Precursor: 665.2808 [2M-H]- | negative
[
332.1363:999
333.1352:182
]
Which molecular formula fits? C15H19N5O4
Exercise: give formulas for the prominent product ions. 332.1363 C15H18N5O4-
MS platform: Bruker timsTOF Pro 2
Collision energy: 20 eV
CCS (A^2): 236.9
